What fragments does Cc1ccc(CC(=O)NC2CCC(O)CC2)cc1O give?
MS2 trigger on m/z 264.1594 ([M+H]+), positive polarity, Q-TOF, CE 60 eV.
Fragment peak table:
[121.0651,100%] = C8H9O+
[103.0546,38%] = C8H7+
[102.0465,5%] = C8H6+
[93.0705,9%] = C7H9+
[91.0545,34%] = C7H7+
[81.0699,18%] = C6H9+
[79.0547,26%] = C6H7+
[77.0389,89%] = C6H5+
Collision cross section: 167.8
